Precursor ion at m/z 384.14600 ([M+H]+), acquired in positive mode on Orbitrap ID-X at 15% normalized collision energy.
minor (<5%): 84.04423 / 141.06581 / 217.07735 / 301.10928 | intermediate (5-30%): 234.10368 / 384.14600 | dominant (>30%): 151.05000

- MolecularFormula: C19H18FN5O3
- Which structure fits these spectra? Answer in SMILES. Cc1cc(=O)n(CC(=O)NCCn2nc(-c3ccc(F)cc3)ccc2=O)cn1
